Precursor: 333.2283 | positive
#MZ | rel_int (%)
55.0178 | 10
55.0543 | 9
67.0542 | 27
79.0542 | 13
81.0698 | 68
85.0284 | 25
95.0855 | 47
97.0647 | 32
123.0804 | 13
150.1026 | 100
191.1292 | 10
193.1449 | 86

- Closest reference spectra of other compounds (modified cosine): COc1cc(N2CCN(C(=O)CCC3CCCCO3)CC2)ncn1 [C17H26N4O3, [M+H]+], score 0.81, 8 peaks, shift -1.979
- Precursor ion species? [M+H]+
- Neutral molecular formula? C18H28N4O2
- Top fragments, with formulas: 193.1449 C10H17N4+, 150.1026 C8H12N3+, 97.0647 C6H9O+, 95.0855 C7H11+, 81.0698 C6H9+
- Structure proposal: O=C(CCC1CCCCO1)N1CCN(c2cc(C3CC3)[nH]n2)CC1
- MS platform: Orbitrap ID-X
- Energy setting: 60% (normalized)
